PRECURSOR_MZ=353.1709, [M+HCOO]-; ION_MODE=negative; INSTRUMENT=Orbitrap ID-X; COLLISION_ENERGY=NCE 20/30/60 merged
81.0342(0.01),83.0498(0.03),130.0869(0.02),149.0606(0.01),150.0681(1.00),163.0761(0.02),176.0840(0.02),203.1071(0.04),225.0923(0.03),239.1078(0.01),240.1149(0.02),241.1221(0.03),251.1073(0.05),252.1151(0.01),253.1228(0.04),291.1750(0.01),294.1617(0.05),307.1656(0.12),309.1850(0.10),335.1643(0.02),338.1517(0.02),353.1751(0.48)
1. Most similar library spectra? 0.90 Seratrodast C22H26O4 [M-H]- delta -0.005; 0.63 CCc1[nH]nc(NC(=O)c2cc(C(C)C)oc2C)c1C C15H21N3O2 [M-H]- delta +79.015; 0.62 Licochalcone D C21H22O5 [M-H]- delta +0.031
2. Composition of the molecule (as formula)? C16H24N2O4
3. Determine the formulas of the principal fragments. 307.1656 C16H23N2O4-
